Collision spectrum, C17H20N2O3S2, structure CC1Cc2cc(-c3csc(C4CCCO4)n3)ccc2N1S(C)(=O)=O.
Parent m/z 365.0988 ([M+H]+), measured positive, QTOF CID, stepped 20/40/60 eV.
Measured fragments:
365.1006, 100 (C17H21N2O3S2+); 271.0911, 83 (C15H15N2OS+); 253.0803, 25 (C15H13N2S+); 245.0879, 14 (C14H15NOS+); 286.1140, 13 (C16H18N2OS+); 201.0497, 9; 174.0381, 7 (C10H8NS+); 173.0304, 7
